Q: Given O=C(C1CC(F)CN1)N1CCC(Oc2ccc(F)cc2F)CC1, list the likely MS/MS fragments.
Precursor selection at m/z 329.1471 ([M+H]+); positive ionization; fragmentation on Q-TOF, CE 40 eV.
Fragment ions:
68.050 16 C4H6N+
84.082 17 C5H10N+
88.057 100 C4H7FN+
214.105 13
